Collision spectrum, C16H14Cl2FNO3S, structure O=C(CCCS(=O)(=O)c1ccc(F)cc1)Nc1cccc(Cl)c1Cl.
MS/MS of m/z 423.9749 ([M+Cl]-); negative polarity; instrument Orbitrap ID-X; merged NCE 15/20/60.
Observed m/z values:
> 30 %: 95.0297 [C6H4F-], 158.9917 [C6H4FO2S-], 387.9977 [C16H13Cl2FNO3S-]. ≤ 5 %: 93.0339, 111.0246, 139.0193, 159.9718 [C6H4Cl2N-].
